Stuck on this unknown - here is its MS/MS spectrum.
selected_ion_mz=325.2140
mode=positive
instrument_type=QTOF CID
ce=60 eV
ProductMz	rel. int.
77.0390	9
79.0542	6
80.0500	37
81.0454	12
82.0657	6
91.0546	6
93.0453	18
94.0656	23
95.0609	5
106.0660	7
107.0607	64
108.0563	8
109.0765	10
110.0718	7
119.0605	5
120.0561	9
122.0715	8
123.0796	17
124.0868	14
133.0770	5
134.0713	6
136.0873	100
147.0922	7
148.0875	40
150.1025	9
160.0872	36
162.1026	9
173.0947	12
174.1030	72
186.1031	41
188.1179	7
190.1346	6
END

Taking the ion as [M+H]+, the neutral mass is 325.2140 - 1.0073 = 324.2067 Da.
Filtering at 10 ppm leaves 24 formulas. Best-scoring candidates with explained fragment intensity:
C18H24N6 +1.5 ppm, 100%
C15H25FN6O -2.0 ppm, 93%
C17H29ClN4 -4.2 ppm, 73%
C15H28N6S -8.9 ppm, 93%
Assigned: C18H24N6; ppm error +1.5; rings + double bonds 10.
Product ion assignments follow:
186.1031 C11H12N3+, loss of C7H13N3
174.1030 C10H12N3+, loss of C8H13N3
160.0872 C9H10N3+, loss of C9H15N3
148.0875 C8H10N3+, loss of C10H15N3
136.0873 C7H10N3+, loss of C11H15N3
107.0607 C6H7N2+, loss of C12H18N4
80.0500 C5H6N+, loss of C13H19N5
Confirmed: Cc1cnc(N2CC(c3nc(C4CC4)n[nH]3)C(C3CC3)C2)nc1C (C18H24N6).
Alternative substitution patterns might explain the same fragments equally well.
